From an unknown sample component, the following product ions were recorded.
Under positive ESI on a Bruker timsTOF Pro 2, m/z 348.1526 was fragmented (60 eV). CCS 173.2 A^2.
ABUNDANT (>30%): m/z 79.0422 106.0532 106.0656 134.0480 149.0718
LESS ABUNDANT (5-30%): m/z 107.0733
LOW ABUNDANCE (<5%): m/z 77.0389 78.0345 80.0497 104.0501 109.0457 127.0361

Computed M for [M+H]+: 348.1526 - 1.0073 = 347.1453
61 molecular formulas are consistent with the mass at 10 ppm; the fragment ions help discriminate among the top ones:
C11H19F2N9S +0.3 ppm, 100%
C13H17N9O3 -0.3 ppm, 100%
C15H20F3N3O3 -1.0 ppm, 100%
C18H19F2N3O2 +2.3 ppm, 100%
C12H21N5O7 +3.5 ppm, 100%
Both C18H19F2N3O2 and C13H17N9O3 annotate the same product ions, yet the formula is C18H19F2N3O2 (+2.3 ppm, RDBE 10).
Main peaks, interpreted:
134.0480 C7H6N2O+, loss of C11H14F2NO
107.0733 C7H9N+, loss of C11H11F2N2O2
106.0656 C7H8N+, loss of C11H12F2N2O2
Observed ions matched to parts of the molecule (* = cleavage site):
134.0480 *C(=O)NC(*)c1cccnc1
107.0733 *C(C)c1cccnc1
106.0656 *C(C)c1cccnc1
The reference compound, CC(NC(=O)N1CCOC(c2ccc(F)c(F)c2)C1)c1cccnc1, has the formula C18H19F2N3O2.
